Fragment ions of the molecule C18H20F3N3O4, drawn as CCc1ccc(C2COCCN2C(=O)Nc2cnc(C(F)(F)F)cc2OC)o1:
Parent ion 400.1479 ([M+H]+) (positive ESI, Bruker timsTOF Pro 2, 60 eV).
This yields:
moz 109.0651 | int 6 | assignment C7H9O+
moz 149.0351 | int 10 | assignment C7H5N2O2+
moz 155.0420 | int 2 | assignment C7H5F2N2+
moz 156.0139 | int 3
moz 173.0529 | int 4
moz 184.0085 | int 4
moz 199.0320 | int 100
moz 219.0383 | int 29 | assignment C8H6F3N2O2+
Ion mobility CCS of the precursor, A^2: 190.2
